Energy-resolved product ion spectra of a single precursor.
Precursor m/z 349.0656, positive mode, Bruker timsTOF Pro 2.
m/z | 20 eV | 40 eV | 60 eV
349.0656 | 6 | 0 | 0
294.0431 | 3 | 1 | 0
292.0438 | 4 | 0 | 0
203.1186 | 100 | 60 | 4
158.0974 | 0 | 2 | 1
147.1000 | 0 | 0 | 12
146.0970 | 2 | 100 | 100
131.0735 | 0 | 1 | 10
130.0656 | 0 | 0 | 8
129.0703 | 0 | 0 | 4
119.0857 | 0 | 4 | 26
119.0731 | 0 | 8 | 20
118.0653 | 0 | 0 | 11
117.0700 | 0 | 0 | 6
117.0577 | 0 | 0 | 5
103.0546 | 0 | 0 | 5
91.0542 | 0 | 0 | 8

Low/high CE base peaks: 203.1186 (C12H15N2O+) / 146.0970 (C10H12N+).
Which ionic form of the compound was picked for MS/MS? [M+H]+. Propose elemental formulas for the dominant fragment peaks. 203.1186 C12H15N2O+, 146.0970 C10H12N+, 119.0731 C8H9N+, 118.0653 C8H8N+. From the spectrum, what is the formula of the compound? C15H17BrN4O. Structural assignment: O=C1NCCC1Nc1ccc(CCn2cc(Br)cn2)cc1.
